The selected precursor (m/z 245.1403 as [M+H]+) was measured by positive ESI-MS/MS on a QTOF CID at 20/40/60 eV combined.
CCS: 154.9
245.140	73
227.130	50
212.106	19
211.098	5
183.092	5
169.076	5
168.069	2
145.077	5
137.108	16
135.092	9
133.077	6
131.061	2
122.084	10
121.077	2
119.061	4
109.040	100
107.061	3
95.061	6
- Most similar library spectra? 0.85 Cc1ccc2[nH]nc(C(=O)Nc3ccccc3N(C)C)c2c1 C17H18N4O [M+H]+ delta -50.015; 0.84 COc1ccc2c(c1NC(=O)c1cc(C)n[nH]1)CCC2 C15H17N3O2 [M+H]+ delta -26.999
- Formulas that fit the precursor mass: C5H18ClFN8 (+1.3 ppm), C10H17FN4O2 (-2.2 ppm), C13H16N4O (+2.5 ppm); 9 CHNOPSFCl formulas within 10 ppm
- Give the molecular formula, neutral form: C13H16N4O
- Which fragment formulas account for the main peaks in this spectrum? 227.130 C13H15N4+, 212.106 C12H12N4+, 211.098 C12H11N4+, 137.108 C8H13N2+, 135.092 C8H11N2+, 133.077 C8H9N2+, 122.084 C7H10N2+, 109.040 C5H5N2O+
- Neutral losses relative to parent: H2O (water) to 227.130
- RDB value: 8
- What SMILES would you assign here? Cc1cc(C(=O)Nc2ccccc2N(C)C)[nH]n1
